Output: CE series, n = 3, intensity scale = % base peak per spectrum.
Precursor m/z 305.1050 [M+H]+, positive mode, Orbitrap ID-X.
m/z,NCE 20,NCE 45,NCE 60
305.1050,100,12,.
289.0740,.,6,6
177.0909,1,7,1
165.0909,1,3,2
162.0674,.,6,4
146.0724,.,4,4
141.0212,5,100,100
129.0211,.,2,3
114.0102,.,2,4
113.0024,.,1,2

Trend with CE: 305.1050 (C16H18ClN2O2+) dominant early, 141.0212 (C6H6ClN2+) dominant late.
Q: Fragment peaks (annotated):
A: 141.0212 C6H6ClN2+
Q: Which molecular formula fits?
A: C16H17ClN2O2
Q: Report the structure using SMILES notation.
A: COc1cc2c(cc1OC)CN(c1ccncc1Cl)CC2
